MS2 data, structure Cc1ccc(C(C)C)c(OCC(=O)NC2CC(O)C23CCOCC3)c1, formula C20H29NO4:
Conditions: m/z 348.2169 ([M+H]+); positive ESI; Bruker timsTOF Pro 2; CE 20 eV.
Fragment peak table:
mz:
105.070 123.081 166.087 288.160 300.197 306.171 330.207 348.218
int:
20 48 56 20 14 16 42 100
ion:
[C8H9+] [C8H11O+] [C9H12NO2+] [C17H22NO3+] [C19H26NO2+] [C17H24NO4+] [C20H28NO3+] [C20H30NO4+]
CCS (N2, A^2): 186.3
